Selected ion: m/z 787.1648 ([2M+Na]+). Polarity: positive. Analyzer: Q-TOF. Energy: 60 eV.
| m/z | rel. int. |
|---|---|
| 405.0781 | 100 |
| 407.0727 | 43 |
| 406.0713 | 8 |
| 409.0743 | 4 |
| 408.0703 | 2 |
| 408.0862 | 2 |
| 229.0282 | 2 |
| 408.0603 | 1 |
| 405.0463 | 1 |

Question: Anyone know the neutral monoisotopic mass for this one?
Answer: 382.0866
Question: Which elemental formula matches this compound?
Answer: C16H19ClN4O3S
Question: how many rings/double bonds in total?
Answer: 9
Question: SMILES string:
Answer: CCn1nccc1N1CCCC(NS(=O)(=O)c2cccc(Cl)c2)C1=O
